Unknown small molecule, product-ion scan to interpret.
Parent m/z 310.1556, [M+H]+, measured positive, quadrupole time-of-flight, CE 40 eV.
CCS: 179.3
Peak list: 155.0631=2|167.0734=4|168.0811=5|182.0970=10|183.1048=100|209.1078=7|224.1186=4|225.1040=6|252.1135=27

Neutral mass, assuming [M+H]+: 310.1556 - 1.0073 = 309.1483 Da.
Even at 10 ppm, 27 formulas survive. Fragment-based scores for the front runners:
C9H21FN7O2P +1.6 ppm, 96%
C18H19N3O2 +1.9 ppm, 95%
C8H17F2N9O2 +3.2 ppm, 97%
C11H16FN9O +6.9 ppm, 95%
C11H24N3O5P +9.6 ppm, 82%
Tie-break: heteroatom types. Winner C18H19N3O2 (+1.9 ppm, RDBE 11); runner-up C8H17F2N9O2 needs more element kinds.
Major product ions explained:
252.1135 C15H14N3O+, loss of C3H6O
224.1186 C14H14N3+, loss of C4H6O2
183.1048 C13H13N+, loss of C5H7N2O2
182.0970 C13H12N+, loss of C5H8N2O2
168.0811 C12H10N+, loss of C6H10N2O2
167.0734 C12H9N+, loss of C6H11N2O2
Proposed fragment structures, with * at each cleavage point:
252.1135 *c1noc(-c2cc(C3CC3)nc3ccc(C)cc23)n1
183.1048 *c1cc(C2CC2)nc2ccc(C)cc12
182.0970 *c1cc(C2CC2)nc2ccc(C)cc12
168.0811 *c1ccc2nc(C3CC3)cc(*)c2c1
The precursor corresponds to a C18H19N3O2 species with structure COCCc1noc(-c2cc(C3CC3)nc3ccc(C)cc23)n1.
